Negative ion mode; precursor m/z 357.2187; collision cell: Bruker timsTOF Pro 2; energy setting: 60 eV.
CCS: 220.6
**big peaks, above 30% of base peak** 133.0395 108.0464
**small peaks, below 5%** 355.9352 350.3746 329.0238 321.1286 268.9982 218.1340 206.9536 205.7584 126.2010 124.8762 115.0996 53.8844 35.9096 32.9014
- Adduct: [M-H]-
- Composition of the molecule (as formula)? C21H30N2O3
- Peak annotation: 108.0464 C6H6NO-
- Number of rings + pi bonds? 8
- Substructures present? amide, benzene ring
- Structural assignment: c1ccc(NC(=O)C(C)C2CCOCC2)cc1NC(=O)C1CCCCC1
